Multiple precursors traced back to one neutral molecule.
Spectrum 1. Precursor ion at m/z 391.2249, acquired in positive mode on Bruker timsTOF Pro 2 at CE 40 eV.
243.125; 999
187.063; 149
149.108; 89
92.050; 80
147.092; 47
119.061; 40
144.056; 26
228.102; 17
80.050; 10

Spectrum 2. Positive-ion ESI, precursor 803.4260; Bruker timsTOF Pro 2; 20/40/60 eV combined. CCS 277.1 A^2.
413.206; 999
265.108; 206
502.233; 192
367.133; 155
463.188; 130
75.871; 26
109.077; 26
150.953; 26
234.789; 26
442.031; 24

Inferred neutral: 390.2176 from 391.2249 as [M+H]+, 390.2184 from 803.4260 as [2M+Na]+
formula: C22H26N6O
fragments: from the [2M+Na]+ precursor, 413.206 C22H26N6NaO+, 265.108 C15H13N4O+
smiles: CC(C)(C)c1cc(NC(=O)N(Cc2ccncc2)C2CC2)n(-c2ccccn2)n1
